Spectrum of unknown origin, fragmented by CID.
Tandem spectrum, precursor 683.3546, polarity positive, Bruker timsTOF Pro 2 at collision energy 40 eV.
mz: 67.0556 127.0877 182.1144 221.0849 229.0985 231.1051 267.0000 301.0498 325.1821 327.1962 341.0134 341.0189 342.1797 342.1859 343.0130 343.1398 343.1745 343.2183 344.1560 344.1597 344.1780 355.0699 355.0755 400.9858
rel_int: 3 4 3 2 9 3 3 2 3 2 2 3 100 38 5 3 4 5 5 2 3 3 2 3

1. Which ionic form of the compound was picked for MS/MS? [2M+H]+
2. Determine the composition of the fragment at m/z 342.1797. C19H24N3O3+
3. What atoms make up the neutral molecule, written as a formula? C19H23N3O3
4. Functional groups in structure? amide; alcohol; benzene ring; imidazole
5. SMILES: O=C(c1ccc2c(c1)[nH]c(=O)n2C1CCCC1)N1CC(O)(C2CC2)C1
